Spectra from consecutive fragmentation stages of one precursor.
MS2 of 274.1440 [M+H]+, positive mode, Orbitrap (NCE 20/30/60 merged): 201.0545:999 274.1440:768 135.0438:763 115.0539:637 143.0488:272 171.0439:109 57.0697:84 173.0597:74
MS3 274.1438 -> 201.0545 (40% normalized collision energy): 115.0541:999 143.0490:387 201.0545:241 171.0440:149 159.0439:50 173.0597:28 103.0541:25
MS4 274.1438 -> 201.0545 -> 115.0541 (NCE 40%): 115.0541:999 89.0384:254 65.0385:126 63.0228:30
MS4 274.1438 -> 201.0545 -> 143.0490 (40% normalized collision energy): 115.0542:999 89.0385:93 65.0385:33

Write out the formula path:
C16H20NO3+ -(C4H11N)-> C12H9O3+ -(C3H2O3)-> C9H7+
C16H20NO3+ -(C4H11N)-> C12H9O3+ -(C2H2O2)-> C10H7O+
1. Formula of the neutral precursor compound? C16H19NO3
2. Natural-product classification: Shikimates and Phenylpropanoids / Phenylpropanoids (C6-C3)
3. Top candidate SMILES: CC(C)CNC(=O)C=CC=Cc1ccc2c(c1)OCO2
4. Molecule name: Piperlonguminine
5. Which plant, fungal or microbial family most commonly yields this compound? Piperaceae
